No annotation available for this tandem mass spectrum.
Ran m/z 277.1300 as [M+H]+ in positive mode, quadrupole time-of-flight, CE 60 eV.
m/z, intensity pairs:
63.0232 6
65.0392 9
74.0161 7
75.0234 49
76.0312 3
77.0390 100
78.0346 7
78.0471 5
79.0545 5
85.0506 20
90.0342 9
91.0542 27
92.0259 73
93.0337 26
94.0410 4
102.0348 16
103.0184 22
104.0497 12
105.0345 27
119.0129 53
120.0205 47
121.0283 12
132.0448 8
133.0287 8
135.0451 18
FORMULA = C13H16N4O3
SMILES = CCCn1nnnc1COc1cccc(C(=O)OC)c1
